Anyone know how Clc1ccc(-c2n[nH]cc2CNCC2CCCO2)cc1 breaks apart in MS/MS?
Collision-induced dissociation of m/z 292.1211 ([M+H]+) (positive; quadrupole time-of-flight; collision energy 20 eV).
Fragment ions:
m/z         intensidade
-----------------------
85.0653     0.08
102.0920    0.53
191.0378    1.00
